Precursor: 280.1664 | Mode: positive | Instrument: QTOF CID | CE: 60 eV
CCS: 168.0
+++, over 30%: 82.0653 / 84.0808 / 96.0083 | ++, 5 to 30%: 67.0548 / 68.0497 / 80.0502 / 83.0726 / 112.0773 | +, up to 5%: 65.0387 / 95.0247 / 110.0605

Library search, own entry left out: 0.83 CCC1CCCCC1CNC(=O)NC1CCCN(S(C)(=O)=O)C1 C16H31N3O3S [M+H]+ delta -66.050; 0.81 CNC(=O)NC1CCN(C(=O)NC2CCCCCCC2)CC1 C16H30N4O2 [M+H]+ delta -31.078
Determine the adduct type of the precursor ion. [M+H]+
What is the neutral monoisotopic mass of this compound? 279.1583
Q: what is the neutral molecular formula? C14H21N3O3
Identify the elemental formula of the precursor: C14H22N3O3+
Calc. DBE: 6
Can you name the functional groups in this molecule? amide, piperidine
Output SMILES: CC(C)CC(=O)N1CCC(NC(=O)c2ccon2)CC1
